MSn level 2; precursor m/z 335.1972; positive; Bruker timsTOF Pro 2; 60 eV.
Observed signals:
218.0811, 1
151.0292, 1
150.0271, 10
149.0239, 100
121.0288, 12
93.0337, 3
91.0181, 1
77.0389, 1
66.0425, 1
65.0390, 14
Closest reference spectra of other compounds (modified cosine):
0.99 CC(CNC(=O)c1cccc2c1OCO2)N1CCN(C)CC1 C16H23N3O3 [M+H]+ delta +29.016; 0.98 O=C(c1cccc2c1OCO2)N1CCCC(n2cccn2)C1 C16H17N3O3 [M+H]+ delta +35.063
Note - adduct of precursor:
[M+H]+
Possible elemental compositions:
C11H23F5N6 (-1.5 ppm), C18H26N2O4 (+2.0 ppm), C16H31FN2S2 (-4.0 ppm); 27 CHNOPSFCl formulas within 10 ppm
Best-fit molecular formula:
C18H26N2O4
Fragment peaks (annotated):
149.0239 C8H5O3+, 121.0288 C7H5O2+, 65.0390 C5H5+
Resolved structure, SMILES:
CC(C)(C)C(O)CN1CCN(C(=O)c2cccc3c2OCO3)CC1
